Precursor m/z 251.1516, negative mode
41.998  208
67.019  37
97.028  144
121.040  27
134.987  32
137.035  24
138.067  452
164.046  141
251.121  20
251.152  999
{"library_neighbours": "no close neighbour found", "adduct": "[M-H]-", "formula": "C12H20N4O2", "fragments": "164.046 C7H6N3O2-, 138.067 C6H8N3O-, 97.028 C3H3N3O-, 67.019 C4H3O-, 41.998 CNO-", "diagnostic_ions": "41.998 = cyanate", "groups": "amide", "smiles": "CC(C)CCNC(=O)C1CCn2c(n[nH]c2=O)C1", "instrument": "Orbitrap ID-X, MSn scans merged into one pseudo-MS2", "collision_energy": "merged NCE 20/40/45/60"}
